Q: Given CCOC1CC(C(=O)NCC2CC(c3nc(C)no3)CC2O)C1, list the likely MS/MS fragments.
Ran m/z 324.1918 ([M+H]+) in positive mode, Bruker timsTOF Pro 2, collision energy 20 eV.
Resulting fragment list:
- tall (over 30%): 324.1919 [C16H26N3O4+]	306.1813 [C16H24N3O3+]	278.1503 [C14H20N3O3+]	260.1396 [C14H18N3O2+]	180.1139 [C9H14N3O+]
- medium (5 to 30%): 198.1241 [C9H16N3O2+]	163.0873 [C9H11N2O+]	99.0445 [C5H7O2+]
CCS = 184.9
